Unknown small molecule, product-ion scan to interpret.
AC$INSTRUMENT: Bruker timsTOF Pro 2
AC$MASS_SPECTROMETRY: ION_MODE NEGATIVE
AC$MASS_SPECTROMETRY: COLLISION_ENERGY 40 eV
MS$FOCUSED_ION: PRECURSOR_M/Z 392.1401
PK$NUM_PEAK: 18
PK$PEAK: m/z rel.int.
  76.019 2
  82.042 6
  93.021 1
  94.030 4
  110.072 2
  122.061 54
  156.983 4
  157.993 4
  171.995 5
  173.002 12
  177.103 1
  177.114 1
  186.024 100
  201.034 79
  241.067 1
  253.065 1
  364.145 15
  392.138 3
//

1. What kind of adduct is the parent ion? [M-H]-
2. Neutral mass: 393.1471
3. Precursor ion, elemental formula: C17H22N5O4S-
4. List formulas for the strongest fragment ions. 364.145 C16H22N5O3S-; 186.024 C7H8NO3S-; 173.002 C5H5N2O3S-; 122.061 C7H8NO-; 82.042 C3H4N3-
5. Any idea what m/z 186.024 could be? C7H8NO3S-
6. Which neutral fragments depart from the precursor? CO (carbon monoxide) to 364.145
7. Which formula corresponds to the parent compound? C17H23N5O4S
8. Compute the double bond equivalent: 9
9. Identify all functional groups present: lactam; sulfonamide; pyridine; pyrazole
10. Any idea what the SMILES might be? CCOc1ccc(S(=O)(=O)NC2CCCN(c3ccnn3CC)C2=O)cn1
